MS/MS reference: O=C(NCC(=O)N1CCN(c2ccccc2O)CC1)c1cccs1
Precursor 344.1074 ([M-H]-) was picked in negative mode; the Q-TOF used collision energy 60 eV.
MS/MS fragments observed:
intermediate [5-30%]: 81.034 [C5H5O-],118.029 [C7H4NO-],120.046 [C7H6NO-],132.055,134.064,177.108
dominant [30-100%]: 82.996 [C4H3S-],99.021 [C3H3N2O2-],107.038 [C6H5NO-],108.045 [C6H6NO-],134.061 [C8H8NO-]
